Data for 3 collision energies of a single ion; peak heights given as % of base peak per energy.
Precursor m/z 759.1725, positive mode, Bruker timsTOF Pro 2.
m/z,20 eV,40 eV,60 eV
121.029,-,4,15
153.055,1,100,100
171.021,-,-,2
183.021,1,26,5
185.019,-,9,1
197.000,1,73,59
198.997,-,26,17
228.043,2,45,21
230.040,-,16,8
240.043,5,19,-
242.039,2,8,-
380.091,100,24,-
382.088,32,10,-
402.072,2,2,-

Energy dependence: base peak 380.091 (C18H19ClNO6+) at low CE -> 153.055 (C8H9O3+) at high CE.
Ion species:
[2M+H]+
Major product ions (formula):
380.091 C18H19ClNO6+, 240.043 C11H11ClNO3+, 228.043 C10H11ClNO3+, 197.000 C9H6ClO3+, 183.021 C9H8ClO2+, 153.055 C8H9O3+, 121.029 C7H5O2+
Elemental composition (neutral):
C18H18ClNO6
Propose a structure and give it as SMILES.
COC(=O)c1cc(CN(C)C(=O)c2cc(Cl)c3c(c2)OCCO3)oc1C
